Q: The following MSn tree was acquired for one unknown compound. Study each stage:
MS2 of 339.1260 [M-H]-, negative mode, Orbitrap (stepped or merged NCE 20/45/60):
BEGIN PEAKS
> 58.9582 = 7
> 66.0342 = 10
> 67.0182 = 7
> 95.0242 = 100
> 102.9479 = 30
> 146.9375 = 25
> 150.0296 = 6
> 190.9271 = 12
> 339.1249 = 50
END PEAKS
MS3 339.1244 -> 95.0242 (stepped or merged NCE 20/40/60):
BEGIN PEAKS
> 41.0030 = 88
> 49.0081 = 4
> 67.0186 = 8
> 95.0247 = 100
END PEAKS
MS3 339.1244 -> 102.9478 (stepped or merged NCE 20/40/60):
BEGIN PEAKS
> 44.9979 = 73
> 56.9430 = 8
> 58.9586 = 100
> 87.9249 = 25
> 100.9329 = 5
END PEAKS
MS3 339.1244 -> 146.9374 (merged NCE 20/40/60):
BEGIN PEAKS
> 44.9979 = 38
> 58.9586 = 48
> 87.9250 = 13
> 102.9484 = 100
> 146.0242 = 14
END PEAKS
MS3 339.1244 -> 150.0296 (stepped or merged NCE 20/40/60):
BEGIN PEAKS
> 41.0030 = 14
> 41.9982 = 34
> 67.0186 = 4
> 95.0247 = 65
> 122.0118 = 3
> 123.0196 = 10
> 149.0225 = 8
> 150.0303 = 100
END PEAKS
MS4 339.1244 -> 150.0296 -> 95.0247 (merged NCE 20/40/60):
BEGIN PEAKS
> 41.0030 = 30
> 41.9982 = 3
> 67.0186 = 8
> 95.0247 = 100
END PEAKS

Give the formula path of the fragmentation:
C18H16FN4O2- -(C14H13FN2O)-> C4H3N2O-
{"formula": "C18H17FN4O2", "smiles": "O=C(NCC(Cc1cccc(F)c1)n1cccc1)c1ccc(=O)[nH]n1"}
